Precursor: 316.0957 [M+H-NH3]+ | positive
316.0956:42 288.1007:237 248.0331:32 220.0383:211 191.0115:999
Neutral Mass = 332.1148
Formula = C15H16F4N2O2
Fragments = 288.1007 C14H14F4NO+, 248.0331 C10H6F4NO2+, 220.0383 C9H6F4NO+, 191.0115 C8H3F4O+
Smiles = C(C(N)=O)N(C(=O)c1ccc(F)c(C(F)(F)F)c1)C1CCCC1
Instrument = Bruker timsTOF Pro 2
Collision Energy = 20 eV
Ccs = 173.1
